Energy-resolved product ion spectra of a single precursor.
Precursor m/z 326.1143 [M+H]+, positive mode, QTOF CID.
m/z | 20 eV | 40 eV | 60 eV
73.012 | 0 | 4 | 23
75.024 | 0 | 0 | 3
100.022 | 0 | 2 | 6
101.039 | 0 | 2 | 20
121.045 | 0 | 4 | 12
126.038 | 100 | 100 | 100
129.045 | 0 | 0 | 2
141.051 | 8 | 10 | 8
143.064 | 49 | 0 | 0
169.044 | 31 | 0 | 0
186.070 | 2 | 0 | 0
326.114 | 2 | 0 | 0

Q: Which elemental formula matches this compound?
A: C15H17F2N3OS
Q: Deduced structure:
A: Cc1csc(C(C)NC(=O)NC(C)c2ccc(F)cc2F)n1
